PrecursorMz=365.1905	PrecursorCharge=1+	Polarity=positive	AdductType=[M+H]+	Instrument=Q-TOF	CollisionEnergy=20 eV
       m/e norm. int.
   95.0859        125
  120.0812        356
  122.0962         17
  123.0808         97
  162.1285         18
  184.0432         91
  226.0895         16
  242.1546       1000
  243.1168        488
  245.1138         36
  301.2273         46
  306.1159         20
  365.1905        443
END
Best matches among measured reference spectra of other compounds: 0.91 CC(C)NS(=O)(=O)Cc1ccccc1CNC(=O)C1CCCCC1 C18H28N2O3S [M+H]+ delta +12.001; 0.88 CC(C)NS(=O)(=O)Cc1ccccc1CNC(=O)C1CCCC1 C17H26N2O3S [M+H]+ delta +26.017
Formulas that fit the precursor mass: C19H28N2O3S (+3.2 ppm), C11H25ClN10O2 (-5.0 ppm), C11H27ClF2N6O3 (+8.5 ppm); 55 CHNOPSFCl formulas within 10 ppm
Determine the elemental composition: C19H28N2O3S
Which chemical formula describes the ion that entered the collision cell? C19H29N2O3S+
Note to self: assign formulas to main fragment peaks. 242.1546 C16H20NO+; 184.0432 C8H10NO2S+; 123.0808 C8H11O+; 120.0812 C8H10N+; 95.0859 C7H11+
Functional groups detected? amide; sulfonamide; benzene ring
What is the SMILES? CC(C)NS(=O)(=O)Cc1ccccc1CNC(=O)C1CC2CCC1C2
Putative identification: N-[(2-{[(propan-2-yl)sulfamoyl]methyl}phenyl)methyl]bicyclo[2.2.1]heptane-2-carboxamide
